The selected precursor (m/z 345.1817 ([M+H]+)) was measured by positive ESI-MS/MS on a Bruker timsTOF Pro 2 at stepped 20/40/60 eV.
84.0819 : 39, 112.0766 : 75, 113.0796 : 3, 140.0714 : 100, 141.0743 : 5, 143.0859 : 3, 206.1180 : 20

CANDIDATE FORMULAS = C12H24N8O2S (+0.4 ppm), C10H26FN6O4P (+2.0 ppm), C19H24N2O4 (+2.4 ppm); 52 CHNOPSFCl formulas within 10 ppm
FORMULA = C19H24N2O4
DIAGNOSTIC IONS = 84.0819 = tetrahydropyridinium (piperidine type)
RDBE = 9
GROUPS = carboxylic acid; amide; lactam; benzene ring; piperidine
SMILES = O=C(O)c1ccccc1C1CCN(C(=O)CN2CCCCC2=O)CC1
NAME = 2-{1-[2-(2-oxopiperidin-1-yl)acetyl]piperidin-4-yl}benzoic acid
